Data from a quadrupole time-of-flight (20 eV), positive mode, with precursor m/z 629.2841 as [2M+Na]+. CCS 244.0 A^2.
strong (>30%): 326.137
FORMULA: C17H21NO4
